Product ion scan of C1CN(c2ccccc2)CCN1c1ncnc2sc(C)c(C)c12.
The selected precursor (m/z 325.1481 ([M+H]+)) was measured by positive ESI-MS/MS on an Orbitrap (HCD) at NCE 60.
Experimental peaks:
major [above 30% of base peak]	206.0748
moderate [5-30%]	44.0495 118.0651 120.0807 163.0326 165.0482 179.0639 232.0907
